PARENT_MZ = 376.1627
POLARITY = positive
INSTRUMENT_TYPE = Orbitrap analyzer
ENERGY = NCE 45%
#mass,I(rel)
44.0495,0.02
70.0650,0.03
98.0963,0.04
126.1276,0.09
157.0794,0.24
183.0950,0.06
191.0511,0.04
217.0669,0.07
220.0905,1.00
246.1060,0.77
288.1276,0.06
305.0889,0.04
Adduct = [M+H]+
Formula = C18H25N5S2
Precursor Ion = C18H26N5S2+
Fragments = 305.0889 C14H17N4S2+; 288.1276 C14H18N5S+; 246.1060 C13H16N3S+; 220.0905 C11H14N3S+; 217.0669 C11H11N3S+; 191.0511 C9H9N3S+; 183.0950 C9H15N2S+; 157.0794 C7H13N2S+
Groups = thioether; piperazine; thiophene; pyrimidine
Smiles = CCCc1cc2c(N3CCN(C4=NCC(C)(C)S4)CC3)ncnc2s1
Name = MI 2
